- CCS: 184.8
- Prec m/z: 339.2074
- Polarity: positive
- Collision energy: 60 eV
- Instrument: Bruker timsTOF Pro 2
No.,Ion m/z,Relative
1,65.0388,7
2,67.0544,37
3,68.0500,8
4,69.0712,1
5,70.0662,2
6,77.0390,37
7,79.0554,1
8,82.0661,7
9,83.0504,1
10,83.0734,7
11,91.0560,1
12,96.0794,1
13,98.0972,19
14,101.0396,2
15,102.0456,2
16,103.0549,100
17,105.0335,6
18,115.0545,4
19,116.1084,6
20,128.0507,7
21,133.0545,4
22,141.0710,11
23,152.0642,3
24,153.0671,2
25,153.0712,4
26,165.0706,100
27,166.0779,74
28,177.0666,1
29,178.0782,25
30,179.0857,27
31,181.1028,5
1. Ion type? [M+H]+
2. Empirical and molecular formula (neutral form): C21H26N2O2
3. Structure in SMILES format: CN(CC1CC(O)C1)C(=O)NCC(c1ccccc1)c1ccccc1
4. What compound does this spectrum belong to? 1-(2,2-diphenylethyl)-3-[(3-hydroxycyclobutyl)methyl]-3-methylurea
